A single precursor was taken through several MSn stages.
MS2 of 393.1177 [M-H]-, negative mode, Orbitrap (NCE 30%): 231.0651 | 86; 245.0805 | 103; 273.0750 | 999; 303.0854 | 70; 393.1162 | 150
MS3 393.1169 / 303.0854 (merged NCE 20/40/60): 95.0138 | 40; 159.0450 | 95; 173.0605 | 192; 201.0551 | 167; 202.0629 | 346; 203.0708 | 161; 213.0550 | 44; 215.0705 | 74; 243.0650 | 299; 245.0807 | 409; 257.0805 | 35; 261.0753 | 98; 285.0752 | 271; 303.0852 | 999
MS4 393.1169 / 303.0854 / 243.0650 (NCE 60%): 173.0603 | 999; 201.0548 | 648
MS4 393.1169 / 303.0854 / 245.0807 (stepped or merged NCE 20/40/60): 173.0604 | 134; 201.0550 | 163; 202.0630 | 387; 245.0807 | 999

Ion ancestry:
C19H21O9-, minus C3H6O3 gives C16H15O6-, minus C2H4O2 gives C14H11O4-
C19H21O9-, minus C3H6O3 gives C16H15O6-, minus C2H2O2 gives C14H13O4-
Question: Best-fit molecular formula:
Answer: C19H22O9
Question: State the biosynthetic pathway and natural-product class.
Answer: Polyketides > Chromanes > Chromones
Question: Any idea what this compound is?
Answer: Aloeresin B
Question: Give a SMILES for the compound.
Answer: CC(=O)Cc1cc(=O)c2c(C)cc(O)c(C3OC(CO)C(O)C(O)C3O)c2o1
Question: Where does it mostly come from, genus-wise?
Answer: Aloe
